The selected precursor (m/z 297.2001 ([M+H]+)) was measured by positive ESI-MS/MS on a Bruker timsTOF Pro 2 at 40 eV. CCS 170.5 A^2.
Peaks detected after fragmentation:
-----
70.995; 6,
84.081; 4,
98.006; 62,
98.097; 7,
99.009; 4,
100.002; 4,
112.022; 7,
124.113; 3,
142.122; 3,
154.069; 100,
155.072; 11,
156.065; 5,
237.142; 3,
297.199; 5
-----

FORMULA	C16H28N2OS
SMILES	s1cc(CN2CCCCC2CC(C)O)nc1C(C)(C)C
